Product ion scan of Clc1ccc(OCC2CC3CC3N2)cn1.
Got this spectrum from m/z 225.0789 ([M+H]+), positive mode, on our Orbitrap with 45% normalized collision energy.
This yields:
42.0338 <231> (C2H4N+) / 43.0416 <228> (C2H5N+) / 53.0385 <90> (C4H5+) / 54.0337 <114> (C3H4N+) / 56.0494 <452> (C3H6N+) / 67.0540 <962> (C5H7+) / 68.0493 <495> (C4H6N+) / 69.0697 <111> (C5H9+) / 70.0649 <216> (C4H8N+) / 79.0540 <1000> (C6H7+) / 80.0493 <143> (C5H6N+) / 80.0618 <90> (C6H8+) / 81.0571 <594> (C5H7N+) / 82.0649 <162> (C5H8N+) / 94.0649 <443> (C6H8N+) / 95.0490 <226> (C6H7O+) / 96.0806 <984> (C6H10N+) / 130.0053 <930> (C5H5ClNO+) / 225.0795 <137> (C11H14ClN2O+)
